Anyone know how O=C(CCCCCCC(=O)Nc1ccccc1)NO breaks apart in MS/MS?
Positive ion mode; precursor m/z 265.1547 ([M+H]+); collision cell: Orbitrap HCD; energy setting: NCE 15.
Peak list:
55.0542 ... 0.05; 69.0698 ... 0.03; 83.0854 ... 0.08; 94.0651 ... 0.25; 139.0753 ... 0.14; 144.1019 ... 0.03; 154.0862 ... 0.05; 157.0859 ... 0.08; 172.0968 ... 0.70; 232.1334 ... 1.00; 265.1547 ... 0.11
